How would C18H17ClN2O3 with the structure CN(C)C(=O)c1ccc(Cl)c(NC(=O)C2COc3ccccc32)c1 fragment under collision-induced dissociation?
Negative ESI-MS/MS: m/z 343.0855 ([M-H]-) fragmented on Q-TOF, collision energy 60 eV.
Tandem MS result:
strong (>30%): 133.029 [C8H5O2-]
medium (5-30%): 161.072 [C9H9N2O-] 119.050 [C8H7O-] 117.034 [C8H5O-] 117.021 105.035 [C7H5O-] 89.027 [C6H3N-] 77.040 [C6H5-]
weak (<5%): 145.041 [C8H5N2O-] 93.035 [C6H5O-]
CCS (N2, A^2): 183.2
